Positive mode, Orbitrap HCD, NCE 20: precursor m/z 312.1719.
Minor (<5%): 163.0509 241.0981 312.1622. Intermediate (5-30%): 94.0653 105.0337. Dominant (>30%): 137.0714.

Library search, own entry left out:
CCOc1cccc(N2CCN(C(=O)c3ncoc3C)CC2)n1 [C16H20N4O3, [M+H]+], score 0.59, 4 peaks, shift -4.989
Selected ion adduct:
[M+H]+
Best-fit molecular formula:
C18H21N3O2
Identify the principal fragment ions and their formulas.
163.0509 C8H7N2O2+, 137.0714 C7H9N2O+, 105.0337 C7H5O+, 94.0653 C6H8N+
What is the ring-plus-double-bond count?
10
Any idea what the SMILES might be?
CC(C)(C)N(NC(=O)Nc1ccccc1)C(=O)c1ccccc1
